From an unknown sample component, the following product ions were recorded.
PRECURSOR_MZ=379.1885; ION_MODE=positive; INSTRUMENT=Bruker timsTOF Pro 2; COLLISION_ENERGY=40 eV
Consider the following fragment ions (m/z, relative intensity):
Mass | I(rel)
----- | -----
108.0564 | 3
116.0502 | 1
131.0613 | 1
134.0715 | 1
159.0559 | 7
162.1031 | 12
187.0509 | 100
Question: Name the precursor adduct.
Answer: [M+H]+
Question: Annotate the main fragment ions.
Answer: 187.0509 C10H7N2O2+, 162.1031 C9H12N3+, 159.0559 C9H7N2O+, 108.0564 C5H6N3+
Question: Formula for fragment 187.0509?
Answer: C10H7N2O2+
Question: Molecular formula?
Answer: C20H22N6O2
Question: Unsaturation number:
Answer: 13
Question: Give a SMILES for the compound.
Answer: c1(=O)[nH]ccn1-c1ccc(C(=O)N(C)C2CCCN(c3cccnn3)C2)cc1
Question: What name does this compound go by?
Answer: N-methyl-4-(2-oxo-2,3-dihydro-1H-imidazol-1-yl)-N-[1-(pyridazin-3-yl)piperidin-3-yl]benzamide
